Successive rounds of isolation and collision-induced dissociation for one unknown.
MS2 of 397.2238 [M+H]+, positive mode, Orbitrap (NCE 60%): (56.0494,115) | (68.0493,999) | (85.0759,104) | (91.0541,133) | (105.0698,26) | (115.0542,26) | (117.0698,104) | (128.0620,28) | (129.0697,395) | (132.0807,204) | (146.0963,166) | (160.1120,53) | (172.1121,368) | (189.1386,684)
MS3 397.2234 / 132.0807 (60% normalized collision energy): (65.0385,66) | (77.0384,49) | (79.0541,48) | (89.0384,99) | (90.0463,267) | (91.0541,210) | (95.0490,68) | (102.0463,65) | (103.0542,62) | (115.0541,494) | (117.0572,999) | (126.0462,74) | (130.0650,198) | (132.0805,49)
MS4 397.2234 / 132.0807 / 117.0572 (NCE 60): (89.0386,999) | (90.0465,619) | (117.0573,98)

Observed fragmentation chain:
C22H29N4O3+, minus C13H19N3O3 gives C9H10N+, minus CH3 gives C8H7N+
Q: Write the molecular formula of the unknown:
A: C22H28N4O3
Q: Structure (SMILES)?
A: CC(C(=O)N1CCN(C(=O)c2ccco2)CC1)N1CC(N)C(c2ccccc2)C1
